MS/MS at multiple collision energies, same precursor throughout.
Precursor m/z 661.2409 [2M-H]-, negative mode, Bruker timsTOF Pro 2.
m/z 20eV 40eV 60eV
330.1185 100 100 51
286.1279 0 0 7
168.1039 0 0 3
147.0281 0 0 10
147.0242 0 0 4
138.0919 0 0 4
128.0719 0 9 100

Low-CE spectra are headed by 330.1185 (C18H20NO3S-); high-CE spectra are headed by 128.0719 (C6H10NO2-).
fragments	330.1185 C18H20NO3S-, 147.0281 C9H7S-, 128.0719 C6H10NO2-
formula	C18H21NO3S
smiles	O=C(O)C1CCN(C(=O)CCCc2csc3ccccc23)CC1
name	1-[4-(1-benzothiophen-3-yl)butanoyl]piperidine-4-carboxylic acid
